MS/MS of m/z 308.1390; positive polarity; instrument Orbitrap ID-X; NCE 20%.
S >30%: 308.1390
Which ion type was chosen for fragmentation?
[M+H]+
Q: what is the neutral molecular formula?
C18H17N3O2
Write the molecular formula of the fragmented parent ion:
C18H18N3O2+
